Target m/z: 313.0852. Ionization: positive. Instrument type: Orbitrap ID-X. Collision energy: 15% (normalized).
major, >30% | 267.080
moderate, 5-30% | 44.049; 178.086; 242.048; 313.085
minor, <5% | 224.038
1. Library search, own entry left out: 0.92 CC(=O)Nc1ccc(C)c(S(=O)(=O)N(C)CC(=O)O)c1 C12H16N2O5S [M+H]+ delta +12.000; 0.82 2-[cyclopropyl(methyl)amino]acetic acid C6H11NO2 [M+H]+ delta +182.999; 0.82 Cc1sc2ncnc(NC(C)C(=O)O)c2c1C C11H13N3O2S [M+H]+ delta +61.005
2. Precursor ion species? [M+H]+
3. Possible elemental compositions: C13H16N2O5S (-0.2 ppm), C14H9FN6O2 (+2.6 ppm), C14H17FN2OS2 (+4.1 ppm), C8H11F3N6O4 (-4.7 ppm); 32 CHNOPSFCl formulas within 5 ppm
4. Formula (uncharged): C13H16N2O5S
5. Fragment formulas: 267.080 C12H15N2O3S+; 242.048 C10H12NO4S+; 224.038 C10H10NO3S+; 44.049 C2H6N+
6. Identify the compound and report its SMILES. O=S(=O)(c1ccc2c(c1)N(C(C)=O)CC2)N(C)CC(=O)O
